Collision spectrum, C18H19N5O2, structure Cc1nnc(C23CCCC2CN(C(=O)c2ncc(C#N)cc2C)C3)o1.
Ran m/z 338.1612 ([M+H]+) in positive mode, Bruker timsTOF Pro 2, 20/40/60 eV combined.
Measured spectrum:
[90.034,0.19] [108.081,0.03] [117.045,1.00] [135.056,0.02] [145.040,0.11] [165.103,0.04] [192.113,0.03] [296.151,0.03] [338.162,0.84]
